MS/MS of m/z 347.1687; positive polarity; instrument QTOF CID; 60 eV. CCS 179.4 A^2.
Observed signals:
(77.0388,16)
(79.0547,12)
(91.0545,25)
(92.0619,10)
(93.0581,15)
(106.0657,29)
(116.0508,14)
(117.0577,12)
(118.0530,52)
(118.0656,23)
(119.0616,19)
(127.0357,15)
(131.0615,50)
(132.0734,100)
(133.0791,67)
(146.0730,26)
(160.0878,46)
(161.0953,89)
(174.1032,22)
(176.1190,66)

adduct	[M+H]+
formula	C18H20F2N4O
groups	amide, aniline nitrogen, benzene ring, pyrrolidine, aryl fluoride
smiles	CN(C)c1ccc(C2CCCN2C(=O)Cc2c(F)cccc2F)nn1
name	2-(2,6-difluorophenyl)-1-{2-[6-(dimethylamino)pyridazin-3-yl]pyrrolidin-1-yl}ethan-1-one
